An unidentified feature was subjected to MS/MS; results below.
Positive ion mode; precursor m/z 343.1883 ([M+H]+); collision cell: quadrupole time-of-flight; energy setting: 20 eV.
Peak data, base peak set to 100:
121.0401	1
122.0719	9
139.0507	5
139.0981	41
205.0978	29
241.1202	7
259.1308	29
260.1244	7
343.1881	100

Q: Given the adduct [M+H]+, what is the neutral mass? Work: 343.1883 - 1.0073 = 342.1810 Da.
Only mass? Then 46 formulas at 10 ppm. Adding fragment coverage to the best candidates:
C14H23FN6O3 -1.6 ppm, 89%
C17H22N6O2 +1.8 ppm, 100%
C15H27N4O3P -3.1 ppm, 95%
C12H23ClN10 +4.3 ppm, 89%
Since C17H22N6O2 explains more fragment intensity than any rival, it was chosen (+1.8 ppm, RDBE 10).
Diagnostic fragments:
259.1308 C12H15N6O+, loss of C5H8O
241.1202 C12H13N6+, loss of C5H10O2
205.0978 C11H13N2O2+, loss of C6H10N4
139.0981 C6H11N4+, loss of C11H12N2O2
122.0719 C6H8N3+, loss of C11H15N3O2
These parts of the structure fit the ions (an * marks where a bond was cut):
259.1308 *Nc1ccncc1C(=O)NC1CCCn2ncnc21
205.0978 *C(=O)c1cnccc1NC(=O)C(C)(C)C
139.0981 *NC1CCCn2ncnc21
122.0719 *C1CCCn2ncnc21
Best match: 4-(2,2-dimethylpropanamido)-N-{5H,6H,7H,8H-[1,2,4]triazolo[1,5-a]pyridin-8-yl}pyridine-3-carboxamide (C17H22N6O2), SMILES CC(C)(C)C(=O)Nc1ccncc1C(=O)NC1CCCn2ncnc21
